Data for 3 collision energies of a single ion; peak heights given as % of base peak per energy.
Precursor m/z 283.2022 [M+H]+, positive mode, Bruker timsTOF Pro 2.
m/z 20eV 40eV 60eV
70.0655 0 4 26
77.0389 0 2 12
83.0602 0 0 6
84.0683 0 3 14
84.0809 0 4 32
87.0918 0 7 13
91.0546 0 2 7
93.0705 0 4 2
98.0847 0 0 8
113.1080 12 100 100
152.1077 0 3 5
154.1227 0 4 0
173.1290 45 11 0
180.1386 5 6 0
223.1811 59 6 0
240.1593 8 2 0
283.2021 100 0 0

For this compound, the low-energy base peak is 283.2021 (C15H27N2O3+) and the high-energy base peak is 113.1080 (C6H13N2+).
Which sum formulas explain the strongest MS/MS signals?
223.1811 C13H23N2O+; 173.1290 C8H17N2O2+; 113.1080 C6H13N2+; 87.0918 C4H11N2+; 84.0809 C5H10N+; 84.0683 C4H8N2+; 77.0389 C6H5+; 70.0655 C4H8N+
What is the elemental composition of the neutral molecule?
C15H26N2O3
Report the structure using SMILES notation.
CC(CC(=O)O)N1CCN(C(=O)CCC2CCC2)CC1
